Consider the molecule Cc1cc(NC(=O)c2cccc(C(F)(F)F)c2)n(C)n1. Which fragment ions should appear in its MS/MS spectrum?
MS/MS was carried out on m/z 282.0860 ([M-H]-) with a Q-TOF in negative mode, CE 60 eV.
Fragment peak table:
masses = np.array([239.0435, 145.0271, 125.0206, 122.0351, 121.0282, 105.0145, 85.0079, 75.0249])
heights = np.array([0.03, 1.00, 0.18, 0.12, 0.04, 0.43, 0.25, 0.06])
CCS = 161.7
